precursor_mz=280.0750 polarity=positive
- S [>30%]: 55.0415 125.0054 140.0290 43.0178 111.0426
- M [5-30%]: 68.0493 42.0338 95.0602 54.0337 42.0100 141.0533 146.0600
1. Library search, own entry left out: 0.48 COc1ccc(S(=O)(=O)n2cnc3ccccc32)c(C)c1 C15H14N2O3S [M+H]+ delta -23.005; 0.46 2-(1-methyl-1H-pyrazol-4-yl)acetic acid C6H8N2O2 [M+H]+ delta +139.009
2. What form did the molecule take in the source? [M+H]+
3. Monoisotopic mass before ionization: 279.0678
4. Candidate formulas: C12H13N3O3S (-0.1 ppm), C7H16F2NO6P (-2.2 ppm), C8H17F3NO2PS (+2.7 ppm), C7H14ClN7OS (+2.9 ppm), C12H11ClFN5 (-3.5 ppm); 21 CHNOPSFCl formulas within 5 ppm
5. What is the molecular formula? C12H13N3O3S
6. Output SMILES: CSc1ccc(OCc2ncc([N+](=O)[O-])n2C)cc1
7. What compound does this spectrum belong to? Fexinidazole
8. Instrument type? Orbitrap ID-X
9. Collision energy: NCE 60%
